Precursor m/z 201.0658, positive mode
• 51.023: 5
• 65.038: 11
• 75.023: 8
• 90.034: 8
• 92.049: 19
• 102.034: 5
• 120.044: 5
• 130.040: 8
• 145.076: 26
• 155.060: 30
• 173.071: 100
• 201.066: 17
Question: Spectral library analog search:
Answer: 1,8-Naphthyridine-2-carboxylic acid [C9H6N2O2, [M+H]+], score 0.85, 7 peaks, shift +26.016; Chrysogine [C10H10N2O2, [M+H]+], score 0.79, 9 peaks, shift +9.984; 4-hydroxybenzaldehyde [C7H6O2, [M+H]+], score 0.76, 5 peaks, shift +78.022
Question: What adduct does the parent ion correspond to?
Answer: [M+H-H2O]+
Question: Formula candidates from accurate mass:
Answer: C11H10N2O3 (-0.2 ppm), C9H12F2N2S (+0.7 ppm), C6H11ClN6O (+3.7 ppm), C6H13F3N2OS (-4.5 ppm); 6 CHNOPSFCl formulas within 5 ppm
Question: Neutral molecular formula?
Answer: C11H10N2O3
Question: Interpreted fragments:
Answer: 173.071 C10H9N2O+, 155.060 C10H7N2+, 145.076 C9H9N2+
Question: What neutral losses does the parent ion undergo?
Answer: CO (carbon monoxide) to 173.071, CH2O2 (formic acid (or H2O + CO)) to 155.060
Question: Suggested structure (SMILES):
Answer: O=C(O)CCc1nc2ccccc2[nH]c1=O
Question: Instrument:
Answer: Orbitrap ID-X, MSn scans merged into one pseudo-MS2
Question: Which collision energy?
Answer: stepped or merged NCE 20/30/40/60
